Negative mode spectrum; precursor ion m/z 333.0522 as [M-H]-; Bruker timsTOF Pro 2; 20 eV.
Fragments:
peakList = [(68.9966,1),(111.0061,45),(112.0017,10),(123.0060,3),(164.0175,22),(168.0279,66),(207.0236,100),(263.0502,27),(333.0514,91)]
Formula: C13H13F3N2O3S
Smiles: o1cccc1-c1nc(C(=O)NCCC(O)C(F)(F)F)c(C)s1
